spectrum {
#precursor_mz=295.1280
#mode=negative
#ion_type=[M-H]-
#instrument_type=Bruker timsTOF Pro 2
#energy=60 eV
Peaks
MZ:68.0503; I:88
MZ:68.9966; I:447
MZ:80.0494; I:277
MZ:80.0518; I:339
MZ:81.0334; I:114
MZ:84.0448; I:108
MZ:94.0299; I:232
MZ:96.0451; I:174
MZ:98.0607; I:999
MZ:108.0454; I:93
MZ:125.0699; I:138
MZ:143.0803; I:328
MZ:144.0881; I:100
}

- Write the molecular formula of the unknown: C12H19F3N2O3
- If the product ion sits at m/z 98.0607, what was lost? C7H10F3NO2
- Which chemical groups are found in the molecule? amide, alcohol, piperidine, trifluoromethyl
- Top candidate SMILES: CC(C)(CC(=O)N1CCCC(O)(C(N)=O)C1)C(F)(F)F
